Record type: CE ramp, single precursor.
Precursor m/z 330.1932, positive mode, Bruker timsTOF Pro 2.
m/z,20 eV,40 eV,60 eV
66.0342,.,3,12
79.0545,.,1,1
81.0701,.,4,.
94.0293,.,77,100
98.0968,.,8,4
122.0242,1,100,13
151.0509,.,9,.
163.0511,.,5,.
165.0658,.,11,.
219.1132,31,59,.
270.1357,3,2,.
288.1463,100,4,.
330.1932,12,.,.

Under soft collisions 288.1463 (C14H18N5O2+) leads; under hard collisions 94.0293 (C5H4NO+) leads.
Question: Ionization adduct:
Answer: [M+H]+
Question: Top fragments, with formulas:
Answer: 288.1463 C14H18N5O2+, 219.1132 C12H15N2O2+, 165.0658 C8H9N2O2+, 122.0242 C6H4NO2+, 94.0293 C5H4NO+, 66.0342 C4H4N+
Question: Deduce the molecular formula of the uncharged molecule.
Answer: C17H23N5O2
Question: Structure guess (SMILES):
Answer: c1cc(OC(C)C)nc(C(=O)N2CCCC(Cn3cncn3)C2)c1
Question: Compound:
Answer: 2-(propan-2-yloxy)-6-{3-[(1H-1,2,4-triazol-1-yl)methyl]piperidine-1-carbonyl}pyridine
